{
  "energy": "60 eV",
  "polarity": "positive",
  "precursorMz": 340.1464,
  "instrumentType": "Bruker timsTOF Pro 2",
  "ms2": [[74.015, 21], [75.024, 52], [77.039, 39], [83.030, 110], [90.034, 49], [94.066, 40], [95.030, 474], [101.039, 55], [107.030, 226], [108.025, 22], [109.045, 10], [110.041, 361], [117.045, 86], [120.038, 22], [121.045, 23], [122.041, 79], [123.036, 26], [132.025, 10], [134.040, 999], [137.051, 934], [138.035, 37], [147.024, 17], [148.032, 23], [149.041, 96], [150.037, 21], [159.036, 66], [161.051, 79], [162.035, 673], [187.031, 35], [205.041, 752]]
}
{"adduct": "[M+H]+", "candidate_formulas": "C11H25N5O3S2 (-2.2 ppm), C19H18FN3O2 (+2.4 ppm), C14H16F3N7 (-8.3 ppm); 51 CHNOPSFCl formulas within 10 ppm", "formula": "C19H18FN3O2", "fragments": "205.041 C10H6FN2O2+; 162.035 C9H5FNO+; 161.051 C9H6FN2+; 159.036 C9H4FN2+; 95.030 C6H4F+", "groups": "amide, benzene ring, pyrazole, aryl fluoride", "smiles": "CC(C)n1[nH]c(-c2ccc(F)cc2)c(C(=O)Nc2ccccc2)c1=O"}
